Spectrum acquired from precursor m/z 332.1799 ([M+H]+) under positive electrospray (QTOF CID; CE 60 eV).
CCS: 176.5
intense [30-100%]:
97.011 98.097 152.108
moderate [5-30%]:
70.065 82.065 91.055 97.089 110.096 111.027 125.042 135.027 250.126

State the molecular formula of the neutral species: C18H25N3OS. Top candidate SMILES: Cc1cnn(CC2CCCCN2C(=O)CCCc2cccs2)c1.
